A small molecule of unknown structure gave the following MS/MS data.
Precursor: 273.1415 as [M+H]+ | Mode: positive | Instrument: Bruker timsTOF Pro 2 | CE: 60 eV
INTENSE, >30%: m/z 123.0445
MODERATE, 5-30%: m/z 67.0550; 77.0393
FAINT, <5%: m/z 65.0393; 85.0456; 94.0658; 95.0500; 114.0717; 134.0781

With [M+H]+ as the ion type, we get M = 273.1415 - 1.0073 = 272.1342.
Accurate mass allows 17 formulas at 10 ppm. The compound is C13H18F2N2O2 (+2.2 ppm, 5 rings plus double bonds).
Product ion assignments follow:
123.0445 C7H7O2+, loss of C6H12F2N2
67.0550 C5H7+, loss of C8H12F2N2O2
Pieces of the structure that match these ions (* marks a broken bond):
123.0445 *C(=O)c1oc(C)cc1C
The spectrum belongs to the C13H18F2N2O2 compound Cc1cc(C)c(C(=O)NCC2CCNCC2(F)F)o1.
Without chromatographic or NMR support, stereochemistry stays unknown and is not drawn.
